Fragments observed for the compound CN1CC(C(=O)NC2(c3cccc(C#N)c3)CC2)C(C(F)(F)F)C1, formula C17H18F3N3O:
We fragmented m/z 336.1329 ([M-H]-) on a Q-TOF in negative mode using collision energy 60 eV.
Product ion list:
mz <- c(91.0310, 102.0354, 119.0234, 126.0358, 133.0406, 133.0442, 140.0504, 153.0445, 164.0483, 165.0430, 165.0470, 169.0390, 191.0608, 205.0768, 230.0709, 230.0742, 231.0802, 233.0748, 258.0653, 260.0822)
I <- c(72, 56, 17, 16, 19, 9, 24, 8, 7, 12, 39, 17, 68, 20, 7, 14, 100, 15, 19, 13)
ion <- c(NA, "C7H4N-", NA, NA, NA, NA, "C10H6N-", "C10H5N2-", NA, NA, NA, "C10H5N2O-", "C13H7N2-", "C14H9N2-", NA, NA, NA, NA, NA, NA)
Ion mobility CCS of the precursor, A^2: 176.8
